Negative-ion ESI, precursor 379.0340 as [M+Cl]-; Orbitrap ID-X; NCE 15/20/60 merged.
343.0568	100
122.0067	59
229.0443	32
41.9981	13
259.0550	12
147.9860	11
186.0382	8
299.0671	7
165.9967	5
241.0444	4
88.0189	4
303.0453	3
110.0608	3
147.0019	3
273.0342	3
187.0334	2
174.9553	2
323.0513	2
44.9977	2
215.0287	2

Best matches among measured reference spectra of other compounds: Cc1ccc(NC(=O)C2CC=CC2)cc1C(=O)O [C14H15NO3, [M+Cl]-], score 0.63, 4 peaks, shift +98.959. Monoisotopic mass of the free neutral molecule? 344.0642. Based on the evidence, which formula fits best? C14H14F2N2O4S. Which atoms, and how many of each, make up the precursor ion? C14H14ClF2N2O4S-. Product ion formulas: 343.0568 C14H13F2N2O4S-; 299.0671 C13H13F2N2O2S-; 259.0550 C13H11N2O2S-; 229.0443 C12H9N2OS-; 165.9967 C7H4NO2S-; 147.9860 C7H2NOS-; 122.0067 C6H4NS-; 41.9981 CNO-. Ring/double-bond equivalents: 8. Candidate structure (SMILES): O=C(NC1CCOCCC1(F)F)c1cc2sc(C(=O)O)cc2[nH]1.
